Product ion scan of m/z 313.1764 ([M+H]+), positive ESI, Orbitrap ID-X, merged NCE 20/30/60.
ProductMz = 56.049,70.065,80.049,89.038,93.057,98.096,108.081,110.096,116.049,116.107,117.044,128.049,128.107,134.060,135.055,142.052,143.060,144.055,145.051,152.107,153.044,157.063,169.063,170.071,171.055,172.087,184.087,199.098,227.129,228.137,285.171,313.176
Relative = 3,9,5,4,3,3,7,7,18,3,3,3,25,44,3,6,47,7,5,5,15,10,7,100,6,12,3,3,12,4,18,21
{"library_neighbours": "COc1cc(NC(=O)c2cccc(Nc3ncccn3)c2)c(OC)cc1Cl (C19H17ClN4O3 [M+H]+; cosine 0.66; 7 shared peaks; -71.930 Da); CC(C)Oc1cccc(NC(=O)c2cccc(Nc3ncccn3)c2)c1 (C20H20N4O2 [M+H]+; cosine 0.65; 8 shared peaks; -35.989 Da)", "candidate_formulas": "C14H30FO2PS (+1.0 ppm), C16H20N6O (-2.4 ppm), C14H29ClO5 (-3.9 ppm); 16 CHNOPSFCl formulas within 5 ppm", "formula": "C16H20N6O", "fragments": "128.107 C7H14NO+, 110.096 C7H12N+, 108.081 C7H10N+, 80.049 C5H6N+, 70.065 C4H8N+", "groups": "tertiary amine; benzene ring; morpholine; imidazole", "smiles": "CC1CN(Cc2cn(-c3ccc4nc[nH]c4c3)nn2)CC(C)O1"}
